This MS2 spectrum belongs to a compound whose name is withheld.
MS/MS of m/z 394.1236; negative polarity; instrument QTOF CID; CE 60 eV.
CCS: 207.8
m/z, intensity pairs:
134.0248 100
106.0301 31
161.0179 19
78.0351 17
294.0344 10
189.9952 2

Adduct [M-H]- -> M = 394.1236 + 1.0073 = 395.1309 Da
Elemental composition C21H21N3O3S (+1.3 ppm, RDBE 13), picked from 138 formulas within 10 ppm.
Breaking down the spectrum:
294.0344 C15H8N3O2S-, loss of C6H12O
161.0179 C8H5N2S-, loss of C13H15NO3
134.0248 C7H4NO2-, loss of C14H16N2OS
106.0301 C6H4NO-, loss of C15H16N2O2S
78.0351 C5H4N-, loss of C16H16N2O3S
Assign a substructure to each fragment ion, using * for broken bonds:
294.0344 *Oc1ccc(NC(=O)c2cnc(-c3ccncc3)s2)cc1
161.0179 *c1cnc(-c2ccncc2)s1
134.0248 *Oc1ccc(NC(*)=O)cc1
106.0301 *Nc1ccc(O*)cc1
Identification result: N-{4-[(2-hydroxycyclohexyl)oxy]phenyl}-2-(pyridin-4-yl)-1,3-thiazole-5-carboxamide (C21H21N3O3S) with SMILES O=C(Nc1ccc(OC2CCCCC2O)cc1)c1cnc(-c2ccncc2)s1.
